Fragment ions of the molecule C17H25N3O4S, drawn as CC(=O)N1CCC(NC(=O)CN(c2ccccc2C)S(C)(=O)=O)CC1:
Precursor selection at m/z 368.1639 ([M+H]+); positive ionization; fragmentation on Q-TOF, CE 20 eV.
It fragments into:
  120.081 17.0
  143.118 6.8
  147.068 9.0
  170.106 2.0
  289.179 100.0
  368.165 58.1
Collision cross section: 176.9
